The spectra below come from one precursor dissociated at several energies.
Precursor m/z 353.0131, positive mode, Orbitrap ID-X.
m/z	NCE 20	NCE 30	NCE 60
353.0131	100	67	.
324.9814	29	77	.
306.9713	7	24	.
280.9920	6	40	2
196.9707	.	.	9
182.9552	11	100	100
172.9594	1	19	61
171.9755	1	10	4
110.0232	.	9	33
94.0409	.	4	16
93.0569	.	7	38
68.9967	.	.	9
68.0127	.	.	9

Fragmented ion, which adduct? [M+H]+. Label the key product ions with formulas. 324.9814 C12H10BrN2O4+; 306.9713 C12H8BrN2O3+; 280.9920 C11H10BrN2O2+; 110.0232 C5H4NO2+. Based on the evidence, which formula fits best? C14H13BrN2O4. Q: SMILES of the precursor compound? CCOC(=O)c1nn(-c2cccc(Br)c2)c(=O)cc1OC.
